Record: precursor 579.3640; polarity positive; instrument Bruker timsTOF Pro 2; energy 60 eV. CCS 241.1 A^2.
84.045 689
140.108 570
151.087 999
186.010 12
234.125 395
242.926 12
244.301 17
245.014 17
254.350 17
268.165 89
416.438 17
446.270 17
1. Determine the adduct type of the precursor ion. [2M+H]+
2. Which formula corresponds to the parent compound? C16H23N3O2
3. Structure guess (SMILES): CCc1cncc(C(=O)NC2CC(=O)N(C(C)(C)C)C2)c1
